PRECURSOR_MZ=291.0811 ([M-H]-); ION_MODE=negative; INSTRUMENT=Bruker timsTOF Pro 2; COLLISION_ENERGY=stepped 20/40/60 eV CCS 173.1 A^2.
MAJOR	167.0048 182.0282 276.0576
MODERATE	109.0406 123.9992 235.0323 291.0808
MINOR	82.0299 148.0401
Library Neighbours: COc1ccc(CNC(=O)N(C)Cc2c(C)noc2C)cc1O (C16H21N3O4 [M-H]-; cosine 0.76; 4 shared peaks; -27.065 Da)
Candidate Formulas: C14H16N2O3S (+0.7 ppm), C11H17FN2O4S (-3.2 ppm), C7H19ClFN4O3P (+5.6 ppm); 48 CHNOPSFCl formulas within 10 ppm
Formula: C14H16N2O3S
Neutral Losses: CH3 (a methyl radical) to 276.0576
Rdbe: 8
Smiles: Cc1noc(C)c1CNC(=O)c1ccc(S(C)=O)cc1
